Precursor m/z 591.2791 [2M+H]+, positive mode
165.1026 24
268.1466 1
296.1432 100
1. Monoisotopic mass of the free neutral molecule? 295.1354
2. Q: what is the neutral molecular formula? C14H21N3O2S
3. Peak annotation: 165.1026 C9H13N2O+
4. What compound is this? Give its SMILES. CNC(=O)c1ccc(NC(=O)C(N)CCSC)c(C)c1
5. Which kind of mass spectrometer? Bruker timsTOF Pro 2
6. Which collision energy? 20 eV
7. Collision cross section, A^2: 238.5
